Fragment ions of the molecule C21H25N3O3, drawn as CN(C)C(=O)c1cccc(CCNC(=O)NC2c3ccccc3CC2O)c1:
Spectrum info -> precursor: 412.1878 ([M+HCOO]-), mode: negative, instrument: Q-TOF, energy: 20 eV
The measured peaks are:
peaks:
  - [130.066, 38]
  - [148.076, 5]
  - [173.072, 10]
  - [191.082, 14]
  - [348.171, 100]
  - [366.183, 89]
  - [412.188, 6]
Collision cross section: 195.4
